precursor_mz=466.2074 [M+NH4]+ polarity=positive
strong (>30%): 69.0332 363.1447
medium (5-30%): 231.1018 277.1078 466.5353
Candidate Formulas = C19H24F4N4O4 (+0.5 ppm), C23H28O9 (+0.5 ppm), C17H26F6N4OS (+0.9 ppm), C24H32O4S2 (-1.4 ppm), C13H28F3N8O2PS (-2.2 ppm); 112 CHNOPSFCl formulas within 5 ppm
Formula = C23H28O9
Class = Lipids and lipid-like molecules > Prenol lipids > Terpene lactones
Np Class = Terpenoids > Sesquiterpenoids
Smiles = C=C(C)C(=O)OC1C2C(=C)C(=O)OC2CC(C)C2OC2C(=O)C(C)(O)C1OC(=O)C(=C)C
Name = 2,3-Epoxyjuanislamin
Reported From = Calea urticifolia
Instrument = Orbitrap ID-X
Collision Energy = stepped or merged NCE 20/30/60
